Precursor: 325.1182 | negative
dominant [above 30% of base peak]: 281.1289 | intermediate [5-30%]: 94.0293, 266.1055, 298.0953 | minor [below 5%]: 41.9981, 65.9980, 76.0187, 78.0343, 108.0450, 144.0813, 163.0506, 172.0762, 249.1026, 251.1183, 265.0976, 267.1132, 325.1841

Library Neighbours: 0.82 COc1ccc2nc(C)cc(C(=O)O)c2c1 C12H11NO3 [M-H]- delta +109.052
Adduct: [M-H]-
Formula: C18H18N2O4
Fragments: 298.0953 C16H14N2O4-, 281.1289 C17H17N2O2-, 266.1055 C16H14N2O2-, 251.1183 C16H15N2O-, 172.0762 C11H10NO-, 108.0450 C6H6NO-, 94.0293 C5H4NO-, 76.0187 C5H2N-
Smiles: COc1cc(C(=O)O)nc(C(=O)NCC2(c3ccccc3)CC2)c1
Instrument: Orbitrap ID-X
Collision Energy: NCE 30%
